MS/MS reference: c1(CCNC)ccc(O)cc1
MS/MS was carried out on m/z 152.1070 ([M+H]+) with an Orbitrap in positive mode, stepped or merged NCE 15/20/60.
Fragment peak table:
major, over 30%: 121.0648
moderate, 5 to 30%: 77.0382,91.0539,93.0697,95.0487,103.0538,152.1070
minor, up to 5%: 53.0383
